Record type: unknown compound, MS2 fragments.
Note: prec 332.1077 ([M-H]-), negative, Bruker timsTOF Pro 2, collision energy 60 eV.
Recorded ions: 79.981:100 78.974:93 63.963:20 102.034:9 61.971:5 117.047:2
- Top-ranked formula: C16H19N3O3S
- Best-matching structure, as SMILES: Cc1ccc2cc(C(=O)N3CCC(CS(N)(=O)=O)C3)ccc2n1
